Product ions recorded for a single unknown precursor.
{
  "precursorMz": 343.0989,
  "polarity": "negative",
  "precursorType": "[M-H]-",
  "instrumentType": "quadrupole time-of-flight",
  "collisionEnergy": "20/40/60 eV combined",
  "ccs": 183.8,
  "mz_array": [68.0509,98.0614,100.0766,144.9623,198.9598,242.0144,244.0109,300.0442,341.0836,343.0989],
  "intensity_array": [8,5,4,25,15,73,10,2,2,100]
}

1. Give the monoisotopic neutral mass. 344.1058
2. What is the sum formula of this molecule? C16H22Cl2N2O2
3. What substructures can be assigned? alcohol; urea; benzene ring; pyrrolidine; aryl chloride
4. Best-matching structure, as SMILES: CCCC(NC(=O)N1CCCC1CO)c1ccc(Cl)c(Cl)c1
